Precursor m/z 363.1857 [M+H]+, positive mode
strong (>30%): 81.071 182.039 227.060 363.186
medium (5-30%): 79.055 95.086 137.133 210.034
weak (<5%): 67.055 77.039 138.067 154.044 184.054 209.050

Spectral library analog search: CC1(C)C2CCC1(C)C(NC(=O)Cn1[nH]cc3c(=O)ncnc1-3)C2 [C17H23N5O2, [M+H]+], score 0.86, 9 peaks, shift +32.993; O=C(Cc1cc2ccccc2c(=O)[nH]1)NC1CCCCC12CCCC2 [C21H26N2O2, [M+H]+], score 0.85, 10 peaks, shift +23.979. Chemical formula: C18H26N4O2S. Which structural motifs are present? amide, urea, thiazole. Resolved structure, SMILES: CC1(C)C2CCC1(C)C(NC(=O)Cc1csc(N3CCNC3=O)n1)C2. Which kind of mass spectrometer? Bruker timsTOF Pro 2. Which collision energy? stepped 20/40/60 eV. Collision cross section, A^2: 196.3.
